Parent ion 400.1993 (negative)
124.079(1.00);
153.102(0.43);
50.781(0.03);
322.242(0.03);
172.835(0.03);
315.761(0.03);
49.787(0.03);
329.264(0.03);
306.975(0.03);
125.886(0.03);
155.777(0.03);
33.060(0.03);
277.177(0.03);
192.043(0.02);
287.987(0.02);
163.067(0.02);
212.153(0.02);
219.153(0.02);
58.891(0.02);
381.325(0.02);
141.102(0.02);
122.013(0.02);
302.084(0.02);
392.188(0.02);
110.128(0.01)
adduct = [M+HCOO]-
candidate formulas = C19H25N5O2 (+0.8 ppm), C16H34FNO2S2 (-1.1 ppm), C15H30FNO7 (+1.3 ppm), C16H26FN5O3 (-2.5 ppm), C17H35Cl2NO2 (-9.5 ppm); 32 CHNOPSFCl formulas within 10 ppm
formula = C19H25N5O2
precursor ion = C20H26N5O4-
smiles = Cn1nc(CCNC(=O)N2CC(NC(=O)C3CCC3)C2)c2ccccc21
instrument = Bruker timsTOF Pro 2
collision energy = 40 eV
ccs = 199.3
